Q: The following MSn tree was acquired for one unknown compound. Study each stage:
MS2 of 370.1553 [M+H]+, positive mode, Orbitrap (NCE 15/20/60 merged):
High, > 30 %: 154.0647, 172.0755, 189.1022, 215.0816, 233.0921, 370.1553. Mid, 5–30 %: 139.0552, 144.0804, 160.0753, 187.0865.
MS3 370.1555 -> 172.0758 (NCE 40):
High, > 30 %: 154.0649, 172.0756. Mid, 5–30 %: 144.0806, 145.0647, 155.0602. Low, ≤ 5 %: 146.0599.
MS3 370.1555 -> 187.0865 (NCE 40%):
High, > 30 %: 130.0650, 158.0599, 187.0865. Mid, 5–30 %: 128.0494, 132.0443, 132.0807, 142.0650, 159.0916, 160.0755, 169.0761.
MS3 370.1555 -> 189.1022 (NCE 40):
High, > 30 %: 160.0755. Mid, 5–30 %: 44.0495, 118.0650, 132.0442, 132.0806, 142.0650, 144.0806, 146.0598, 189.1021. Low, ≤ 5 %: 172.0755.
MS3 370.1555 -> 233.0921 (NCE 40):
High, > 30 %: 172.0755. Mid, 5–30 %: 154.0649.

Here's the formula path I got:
C20H21FN3O3+ -(C9H11FN2O2)-> C11H10NO+
C20H21FN3O3+ -(C9H10FNO2)-> C11H11N2O+
C20H21FN3O3+ -(C9H8FNO2)-> C11H13N2O+
C20H21FN3O3+ -(C8H8FN)-> C12H13N2O3+
1. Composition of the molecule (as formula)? C20H20FN3O3
2. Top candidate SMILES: COc1cc(F)cc(CNC(=O)N2CCC3(C2)C(=O)Nc2ccccc23)c1
